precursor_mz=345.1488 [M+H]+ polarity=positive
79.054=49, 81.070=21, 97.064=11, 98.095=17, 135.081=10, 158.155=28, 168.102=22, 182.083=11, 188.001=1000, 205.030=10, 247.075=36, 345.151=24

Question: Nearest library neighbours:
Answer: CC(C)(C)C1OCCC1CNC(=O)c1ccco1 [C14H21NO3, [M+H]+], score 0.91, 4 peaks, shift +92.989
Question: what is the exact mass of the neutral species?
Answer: 344.1406
Question: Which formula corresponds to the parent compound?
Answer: C15H24N2O5S
Question: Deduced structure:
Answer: O=S(N)(=O)c1cc(C(=O)N(CCC)CC2CCCCO2)c(C)o1
Question: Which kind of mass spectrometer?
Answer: Bruker timsTOF Pro 2
Question: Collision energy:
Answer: 40 eV
